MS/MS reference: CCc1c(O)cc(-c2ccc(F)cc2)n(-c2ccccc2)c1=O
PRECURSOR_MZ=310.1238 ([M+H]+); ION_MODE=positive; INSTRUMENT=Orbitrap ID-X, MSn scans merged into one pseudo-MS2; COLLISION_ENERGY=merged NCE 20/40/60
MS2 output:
240.082 100
216.082 95
294.093 71
310.124 61
170.053 50
150.046 39
116.049 33
162.055 29
171.060 29
146.053 27
65.039 15
98.015 15
